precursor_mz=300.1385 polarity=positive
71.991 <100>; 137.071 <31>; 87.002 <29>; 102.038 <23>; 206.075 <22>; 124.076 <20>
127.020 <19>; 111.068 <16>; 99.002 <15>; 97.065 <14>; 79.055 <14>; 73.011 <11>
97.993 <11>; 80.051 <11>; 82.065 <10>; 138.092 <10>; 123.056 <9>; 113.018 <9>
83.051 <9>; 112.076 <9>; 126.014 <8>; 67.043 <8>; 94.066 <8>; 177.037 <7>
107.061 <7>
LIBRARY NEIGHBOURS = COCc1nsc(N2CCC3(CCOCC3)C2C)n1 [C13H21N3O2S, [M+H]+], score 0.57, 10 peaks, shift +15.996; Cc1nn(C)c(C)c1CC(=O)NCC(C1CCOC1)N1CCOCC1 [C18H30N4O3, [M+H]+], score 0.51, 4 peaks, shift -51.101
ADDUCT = [M+H]+
CANDIDATE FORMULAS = C11H26NO4PS (-2.6 ppm), C13H21N3O3S (+2.9 ppm), C9H21N3O8 (-5.5 ppm), C14H14FN7 (+5.9 ppm); 30 CHNOPSFCl formulas within 10 ppm
FORMULA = C13H21N3O3S
FRAGMENTS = 206.075 C10H12N3S+; 124.076 C7H10NO+; 87.002 C2H3N2S+
SMILES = COCc1nsc(N2CC(C)OC3(CCCOC3)C2)n1
INSTRUMENT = Bruker timsTOF Pro 2
COLLISION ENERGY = 60 eV
CCS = 163.9
